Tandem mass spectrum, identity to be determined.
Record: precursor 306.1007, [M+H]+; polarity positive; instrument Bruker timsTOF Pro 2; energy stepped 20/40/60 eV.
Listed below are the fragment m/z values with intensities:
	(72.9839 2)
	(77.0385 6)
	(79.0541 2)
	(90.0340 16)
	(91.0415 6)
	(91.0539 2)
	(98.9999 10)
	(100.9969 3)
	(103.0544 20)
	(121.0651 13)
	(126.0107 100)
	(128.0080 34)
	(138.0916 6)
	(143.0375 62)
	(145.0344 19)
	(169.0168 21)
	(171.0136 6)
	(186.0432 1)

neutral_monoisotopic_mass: 305.0931
Propose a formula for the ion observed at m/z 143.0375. C6H8ClN2+
Determine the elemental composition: C15H16ClN3O2
RDBE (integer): 9
Putative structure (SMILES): O=C(NCc1ccc(Cl)cn1)NC(CO)c1ccccc1
Name: 3-[(5-chloropyridin-2-yl)methyl]-1-[(1S)-2-hydroxy-1-phenylethyl]urea
